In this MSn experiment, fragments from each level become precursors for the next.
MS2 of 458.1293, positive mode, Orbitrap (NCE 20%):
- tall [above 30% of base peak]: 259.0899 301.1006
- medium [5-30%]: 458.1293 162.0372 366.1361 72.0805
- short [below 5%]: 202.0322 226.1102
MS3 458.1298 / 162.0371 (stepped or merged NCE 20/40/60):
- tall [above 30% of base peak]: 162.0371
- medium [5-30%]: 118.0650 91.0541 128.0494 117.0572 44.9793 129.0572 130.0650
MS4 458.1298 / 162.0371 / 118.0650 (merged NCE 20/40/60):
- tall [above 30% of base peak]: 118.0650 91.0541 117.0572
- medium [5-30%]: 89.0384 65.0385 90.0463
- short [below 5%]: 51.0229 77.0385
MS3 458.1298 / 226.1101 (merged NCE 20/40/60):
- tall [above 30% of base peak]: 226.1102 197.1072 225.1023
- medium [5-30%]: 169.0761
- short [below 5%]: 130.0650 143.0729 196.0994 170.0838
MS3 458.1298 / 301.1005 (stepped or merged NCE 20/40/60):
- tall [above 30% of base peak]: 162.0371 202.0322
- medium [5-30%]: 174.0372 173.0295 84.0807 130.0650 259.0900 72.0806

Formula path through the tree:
C23H25ClN3O3S+, minus C14H17ClN2O3 gives C9H8NS+, minus CS gives C8H8N+
C23H25ClN3O3S+, minus C7H8ClNO gives C16H17N2O2S+
ADDUCT: [M+H]+
FORMULA: C23H24ClN3O3S
SMILES: COc1ccc(Cl)cc1NC(=O)CSc1cn(CC(=O)N2CCCC2)c2ccccc12
